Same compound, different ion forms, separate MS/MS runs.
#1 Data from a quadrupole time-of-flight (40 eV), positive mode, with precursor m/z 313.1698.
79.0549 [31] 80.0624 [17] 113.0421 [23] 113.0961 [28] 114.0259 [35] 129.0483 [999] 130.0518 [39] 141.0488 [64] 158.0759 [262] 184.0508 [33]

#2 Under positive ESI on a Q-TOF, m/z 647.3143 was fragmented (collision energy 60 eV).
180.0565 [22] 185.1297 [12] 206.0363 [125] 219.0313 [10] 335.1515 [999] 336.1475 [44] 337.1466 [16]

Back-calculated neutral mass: 312.1625 from 313.1698 as [M+H]+, 312.1625 from 647.3143 as [2M+Na]+.
formula	C14H24N4O2S
fragments	from the [2M+Na]+ precursor, 335.1515 C14H24N4NaO2S+; 206.0363 C7H9N3NaOS+
smiles	s1c(CNC(=O)NC(C)C2CCOCC2)nnc1C(C)C
name	1-[1-(oxan-4-yl)ethyl]-3-{[5-(propan-2-yl)-1,3,4-thiadiazol-2-yl]methyl}urea
